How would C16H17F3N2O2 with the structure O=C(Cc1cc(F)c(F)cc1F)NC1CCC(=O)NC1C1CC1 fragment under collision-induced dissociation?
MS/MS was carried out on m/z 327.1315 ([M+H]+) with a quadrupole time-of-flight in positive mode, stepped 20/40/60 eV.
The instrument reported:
138.0918	100	C8H12NO+
145.0265	41	C7H4F3+
137.1079	24
327.1318	17	C16H18F3N2O2+
110.0968	17	C7H12N+
93.0703	13	C7H9+
77.0390	11	C6H5+
84.0448	10	C4H6NO+
